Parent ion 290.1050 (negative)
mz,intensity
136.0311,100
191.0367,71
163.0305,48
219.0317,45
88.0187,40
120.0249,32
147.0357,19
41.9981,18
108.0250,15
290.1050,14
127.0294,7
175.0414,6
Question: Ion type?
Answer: [M-H]-
Question: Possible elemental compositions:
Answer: C12H18FNO6 (+1.6 ppm), C13H14FN5O2 (-3.0 ppm), C8H17N7O3S (+3.2 ppm); 14 CHNOPSFCl formulas within 5 ppm
Question: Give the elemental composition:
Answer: C13H14FN5O2
Question: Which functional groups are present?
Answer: amide; benzene ring; pyrrolidine; aryl fluoride
Question: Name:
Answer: 6-fluoro-N-[2-oxo-2-(pyrrolidin-1-yl)ethyl]-1H-1,2,3-benzotriazole-4-carboxamide
Question: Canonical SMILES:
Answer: O=C(NCC(=O)N1CCCC1)c1cc(F)cc2n[nH]nc12
Question: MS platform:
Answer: Orbitrap ID-X
Question: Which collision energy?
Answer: NCE 45
